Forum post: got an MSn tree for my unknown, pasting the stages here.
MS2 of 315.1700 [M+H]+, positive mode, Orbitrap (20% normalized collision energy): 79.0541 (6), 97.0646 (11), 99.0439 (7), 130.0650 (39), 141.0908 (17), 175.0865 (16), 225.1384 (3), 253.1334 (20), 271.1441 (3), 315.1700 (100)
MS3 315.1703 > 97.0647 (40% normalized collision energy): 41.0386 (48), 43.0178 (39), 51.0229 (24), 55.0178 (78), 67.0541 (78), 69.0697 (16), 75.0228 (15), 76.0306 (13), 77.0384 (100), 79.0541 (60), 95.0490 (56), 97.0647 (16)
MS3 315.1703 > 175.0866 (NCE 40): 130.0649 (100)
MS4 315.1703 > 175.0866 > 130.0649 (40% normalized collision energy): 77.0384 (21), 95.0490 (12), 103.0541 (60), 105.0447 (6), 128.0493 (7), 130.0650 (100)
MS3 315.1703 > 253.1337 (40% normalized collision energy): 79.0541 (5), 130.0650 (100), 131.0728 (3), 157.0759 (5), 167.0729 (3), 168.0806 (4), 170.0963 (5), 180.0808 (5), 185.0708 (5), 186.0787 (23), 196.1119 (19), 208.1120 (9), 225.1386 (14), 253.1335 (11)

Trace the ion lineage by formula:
C18H23N2O3+ -(C12H14N2O2)-> C6H9O+
C18H23N2O3+ -(C8H12O2)-> C10H11N2O+ -(CH3NO)-> C9H8N+
C18H23N2O3+ -(C2H6O2)-> C16H17N2O+
Top-ranked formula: C18H22N2O3. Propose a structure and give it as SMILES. c1cccc2ccn(CC(=O)NC3CCC4OCCOC4C3)c12.
